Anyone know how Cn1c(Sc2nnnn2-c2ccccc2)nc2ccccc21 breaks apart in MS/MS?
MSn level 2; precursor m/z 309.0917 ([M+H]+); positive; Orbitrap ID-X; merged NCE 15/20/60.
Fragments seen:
strong (>30%): 164.0401
medium (5-30%): 65.0382 117.0444 118.0522 119.0601 131.0601 163.0324
weak (<5%): 130.0523
